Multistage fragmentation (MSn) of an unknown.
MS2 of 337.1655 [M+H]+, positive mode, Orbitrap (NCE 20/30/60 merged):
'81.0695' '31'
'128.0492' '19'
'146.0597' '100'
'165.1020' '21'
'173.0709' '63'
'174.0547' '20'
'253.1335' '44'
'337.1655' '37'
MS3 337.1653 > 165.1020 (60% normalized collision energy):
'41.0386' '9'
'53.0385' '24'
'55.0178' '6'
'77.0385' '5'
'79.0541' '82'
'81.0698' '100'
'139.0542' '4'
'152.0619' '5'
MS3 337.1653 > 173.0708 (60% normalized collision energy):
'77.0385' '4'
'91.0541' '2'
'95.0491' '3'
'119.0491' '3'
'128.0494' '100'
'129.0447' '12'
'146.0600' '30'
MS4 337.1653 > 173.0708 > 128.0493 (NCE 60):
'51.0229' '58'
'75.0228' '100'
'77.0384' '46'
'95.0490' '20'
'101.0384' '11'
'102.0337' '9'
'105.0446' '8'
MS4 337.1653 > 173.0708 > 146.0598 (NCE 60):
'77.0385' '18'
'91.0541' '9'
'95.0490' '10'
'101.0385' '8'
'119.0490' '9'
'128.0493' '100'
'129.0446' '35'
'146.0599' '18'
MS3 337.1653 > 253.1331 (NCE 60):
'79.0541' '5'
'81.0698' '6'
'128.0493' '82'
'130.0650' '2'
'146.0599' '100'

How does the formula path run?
C19H21N4O2+ -(C10H8N2O)-> C9H13N2O+
C19H21N4O2+ -(C9H12N2O)-> C10H9N2O+ -(CH3NO)-> C9H6N+
C19H21N4O2+ -(C9H12N2O)-> C10H9N2O+ -(CHN)-> C9H8NO+
C19H21N4O2+ -(C3H4N2O)-> C16H17N2O+
Elemental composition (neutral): C19H20N4O2
Tentative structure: Cc1noc(C2(NC(=O)c3ccc4ccccc4n3)CCCCC2)n1
